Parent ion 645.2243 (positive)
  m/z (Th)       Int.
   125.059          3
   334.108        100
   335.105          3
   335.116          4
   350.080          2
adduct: [2M+Na]+
neutral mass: 311.1182
formula: C16H14FN5O
instrument: Bruker timsTOF Pro 2
collision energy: 20/40/60 eV combined
ccs: 236.2
